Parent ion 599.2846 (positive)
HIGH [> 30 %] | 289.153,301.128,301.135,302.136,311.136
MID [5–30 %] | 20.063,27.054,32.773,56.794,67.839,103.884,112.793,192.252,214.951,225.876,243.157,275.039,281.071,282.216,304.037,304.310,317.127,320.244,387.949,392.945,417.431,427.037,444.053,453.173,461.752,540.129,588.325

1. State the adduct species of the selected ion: [2M+Na]+
2. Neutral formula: C16H20N2O3
3. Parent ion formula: C32H40N4NaO6+
4. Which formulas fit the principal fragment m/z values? 311.136 C16H20N2NaO3+
5. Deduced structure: C(C)(C)c1[nH]ccc1C(=O)Nc1cc(OC)cc(OC)c1
6. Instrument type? Bruker timsTOF Pro 2
7. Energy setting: 20 eV
8. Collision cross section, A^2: 284.1
